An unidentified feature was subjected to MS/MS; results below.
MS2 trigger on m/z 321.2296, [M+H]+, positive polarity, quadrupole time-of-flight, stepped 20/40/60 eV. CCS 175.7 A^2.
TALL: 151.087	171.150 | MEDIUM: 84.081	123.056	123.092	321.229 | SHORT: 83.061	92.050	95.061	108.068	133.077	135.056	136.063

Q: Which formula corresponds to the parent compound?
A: C17H28N4O2
Q: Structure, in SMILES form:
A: Cc1n[nH]c(C(C)C)c1C(=O)N1CCC(N2CCOCC2)C1C
